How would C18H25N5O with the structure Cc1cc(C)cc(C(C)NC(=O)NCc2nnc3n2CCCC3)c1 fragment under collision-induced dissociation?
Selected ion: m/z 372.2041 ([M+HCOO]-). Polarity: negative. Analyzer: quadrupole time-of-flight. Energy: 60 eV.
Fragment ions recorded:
high [above 30% of base peak] at m/z 146.0486 [C6H4N5-] 123.0659 [C5H7N4-].
mid [5-30%] at m/z 122.0703.
low [below 5%] at m/z 247.0979.
